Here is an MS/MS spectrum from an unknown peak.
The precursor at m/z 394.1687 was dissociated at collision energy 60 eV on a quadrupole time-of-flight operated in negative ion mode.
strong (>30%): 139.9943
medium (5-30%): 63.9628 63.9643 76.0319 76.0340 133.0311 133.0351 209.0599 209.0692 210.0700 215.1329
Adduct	[M+HCOO]-
Neutral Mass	349.1712
Precursor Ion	C20H28NO5S-
Formula	C19H27NO3S
Rdbe	7
Groups	amide, benzene ring
Smiles	CC1(NC(=O)c2ccc(S(=O)(=O)C3CCCC3)cc2)CCCCC1
Name	4-(cyclopentanesulfonyl)-N-(1-methylcyclohexyl)benzamide
